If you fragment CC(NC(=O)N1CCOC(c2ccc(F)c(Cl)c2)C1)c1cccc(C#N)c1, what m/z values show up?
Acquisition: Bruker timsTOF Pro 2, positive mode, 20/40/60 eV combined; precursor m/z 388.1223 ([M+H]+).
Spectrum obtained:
         m/z       I(rel)   assignment
======================================
    130.0662           11
    137.0643            7      C8H8FN+
    143.0066            8     C7H5ClF+
    148.0567           11      C9H7FN+
    157.0222            6     C8H7ClF+
    163.0800            6    C10H10FN+
    171.0259           10
    172.0329            8    C8H8ClFN+
    198.0489           14  C10H10ClFN+
    216.0591          100 C10H12ClFNO+
    259.0652           12 C11H13ClFN2O2+
    388.1233           22 C20H20ClFN3O2+
Collision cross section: 194.2
